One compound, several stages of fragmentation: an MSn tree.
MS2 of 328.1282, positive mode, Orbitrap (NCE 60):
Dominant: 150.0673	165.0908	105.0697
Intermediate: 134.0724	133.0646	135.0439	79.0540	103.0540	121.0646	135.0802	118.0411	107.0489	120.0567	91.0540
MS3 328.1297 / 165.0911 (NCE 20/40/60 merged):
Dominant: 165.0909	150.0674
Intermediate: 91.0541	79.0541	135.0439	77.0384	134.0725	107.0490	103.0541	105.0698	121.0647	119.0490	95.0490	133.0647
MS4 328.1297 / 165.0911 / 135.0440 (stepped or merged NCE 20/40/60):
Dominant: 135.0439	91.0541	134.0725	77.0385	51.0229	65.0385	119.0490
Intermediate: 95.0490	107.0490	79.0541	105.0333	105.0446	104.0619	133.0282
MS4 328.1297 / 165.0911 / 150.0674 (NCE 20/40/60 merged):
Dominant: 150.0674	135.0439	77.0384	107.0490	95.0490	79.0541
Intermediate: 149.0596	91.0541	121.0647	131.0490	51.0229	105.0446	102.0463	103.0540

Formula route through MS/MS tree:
C17H18N3O4+, minus C7H5N3O2 gives C10H13O2+, minus C2H6 gives C8H7O2+
C17H18N3O4+, minus C7H5N3O2 gives C10H13O2+, minus CH3 gives C9H10O2+
adduct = [M+H]+
formula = C17H17N3O4
smiles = COc1ccc(CCn2c(=O)[nH]c3cccnc3c2=O)cc1OC
